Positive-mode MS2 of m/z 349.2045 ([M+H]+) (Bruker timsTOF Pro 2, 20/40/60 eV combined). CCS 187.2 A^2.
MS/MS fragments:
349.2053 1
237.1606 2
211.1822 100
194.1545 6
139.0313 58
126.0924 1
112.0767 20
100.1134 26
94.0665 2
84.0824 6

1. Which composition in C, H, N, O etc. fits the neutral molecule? C18H25FN4O2
2. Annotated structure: CC1CCN(C(=O)C2CCN(C(=O)Nc3ccncc3F)CC2)CC1
